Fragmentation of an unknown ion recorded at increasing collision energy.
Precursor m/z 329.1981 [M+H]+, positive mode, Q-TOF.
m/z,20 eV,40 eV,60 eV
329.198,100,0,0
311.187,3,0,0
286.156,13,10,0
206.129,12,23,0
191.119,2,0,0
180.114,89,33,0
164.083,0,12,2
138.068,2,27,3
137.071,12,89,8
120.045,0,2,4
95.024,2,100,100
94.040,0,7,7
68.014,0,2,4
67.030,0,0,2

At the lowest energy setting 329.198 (C18H25N4O2+) is the base peak; at the highest, 95.024 (C4H3N2O+) is.
State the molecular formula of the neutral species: C18H24N4O2. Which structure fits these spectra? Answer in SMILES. COc1ccccc1N1CCN(C(=O)c2cn(C(C)C)cn2)CC1.
